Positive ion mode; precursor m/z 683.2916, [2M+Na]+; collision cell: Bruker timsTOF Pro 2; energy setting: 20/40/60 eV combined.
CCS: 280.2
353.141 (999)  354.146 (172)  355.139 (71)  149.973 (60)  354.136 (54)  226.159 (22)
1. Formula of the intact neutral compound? C17H22N4OS
2. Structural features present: urea; benzene ring; piperidine
3. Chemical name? 4-[2-(4-methylphenyl)ethyl]-N-(1,3,4-thiadiazol-2-yl)piperidine-1-carboxamide
4. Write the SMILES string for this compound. Cc1ccc(CCC2CCN(C(=O)Nc3nncs3)CC2)cc1
